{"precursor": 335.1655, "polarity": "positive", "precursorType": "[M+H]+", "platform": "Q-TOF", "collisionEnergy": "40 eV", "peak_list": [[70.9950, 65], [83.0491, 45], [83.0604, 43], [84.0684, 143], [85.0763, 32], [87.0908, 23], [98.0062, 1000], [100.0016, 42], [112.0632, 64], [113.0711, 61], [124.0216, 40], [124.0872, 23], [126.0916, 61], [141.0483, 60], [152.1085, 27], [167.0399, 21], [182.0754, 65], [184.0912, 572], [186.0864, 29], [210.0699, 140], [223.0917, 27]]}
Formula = C15H22N6OS
Smiles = CC(C)C(C(=O)N1CCN(Cc2cscn2)CC1)n1cncn1
Name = 3-methyl-1-{4-[(1,3-thiazol-4-yl)methyl]piperazin-1-yl}-2-(1H-1,2,4-triazol-1-yl)butan-1-one
